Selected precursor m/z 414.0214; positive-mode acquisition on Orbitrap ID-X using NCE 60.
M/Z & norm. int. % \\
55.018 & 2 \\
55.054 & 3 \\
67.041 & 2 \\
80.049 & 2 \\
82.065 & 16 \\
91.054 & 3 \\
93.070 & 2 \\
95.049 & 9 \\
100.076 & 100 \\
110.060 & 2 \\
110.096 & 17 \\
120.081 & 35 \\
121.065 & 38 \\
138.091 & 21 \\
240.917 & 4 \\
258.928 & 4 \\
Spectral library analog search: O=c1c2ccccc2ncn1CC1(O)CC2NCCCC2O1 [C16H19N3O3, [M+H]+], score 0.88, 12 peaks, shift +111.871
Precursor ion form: [M+H]+
Neutral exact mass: 413.0142
What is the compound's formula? C16H17BrClN3O3
Elemental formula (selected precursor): C16H18BrClN3O3+
Top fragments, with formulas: 121.065 C8H9O+, 120.081 C8H10N+, 100.076 C5H10NO+
Assign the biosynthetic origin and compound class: Alkaloids > Anthranilic acid alkaloids > Quinazoline alkaloids
Substructure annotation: ketone, alcohol, secondary amine, benzene ring, piperidine, pyrimidine, aryl chloride
Proposed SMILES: O=C(CC1NCCCC1O)Cn1cnc2cc(Br)c(Cl)cc2c1=O
Name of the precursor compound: Halofuginone
Known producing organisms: Hydrangea febrifuga
